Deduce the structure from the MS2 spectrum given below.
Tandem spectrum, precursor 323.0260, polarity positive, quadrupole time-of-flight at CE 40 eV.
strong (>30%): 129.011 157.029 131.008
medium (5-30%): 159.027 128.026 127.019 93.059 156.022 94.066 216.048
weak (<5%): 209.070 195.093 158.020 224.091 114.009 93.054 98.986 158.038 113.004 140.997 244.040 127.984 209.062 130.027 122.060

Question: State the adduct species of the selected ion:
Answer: [M+H]+
Question: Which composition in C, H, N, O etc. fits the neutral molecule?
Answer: C14H11ClN2O3S
Question: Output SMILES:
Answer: c1(NS(=O)(=O)c2ccccc2C#N)cc(OC)ccc1Cl
